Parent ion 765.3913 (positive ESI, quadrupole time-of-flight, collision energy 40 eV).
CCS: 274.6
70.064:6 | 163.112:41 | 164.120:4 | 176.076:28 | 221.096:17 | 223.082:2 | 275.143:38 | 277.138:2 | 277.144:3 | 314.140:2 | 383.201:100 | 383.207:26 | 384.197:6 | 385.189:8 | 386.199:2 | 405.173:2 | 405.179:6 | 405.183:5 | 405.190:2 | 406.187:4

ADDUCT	[2M+H]+
FORMULA	C19H30N2O4S
DIAGNOSTIC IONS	70.064 = pyrrolinium (proline/pyrrolidine immonium)
GROUPS	amide; methoxy; sulfonamide; benzene ring; pyrrolidine
SMILES	CCCS(=O)(=O)N1CCCC1C(=O)NCC(C)(C)c1ccc(OC)cc1
NAME	N-[2-(4-methoxyphenyl)-2-methylpropyl]-1-(propane-1-sulfonyl)pyrrolidine-2-carboxamide
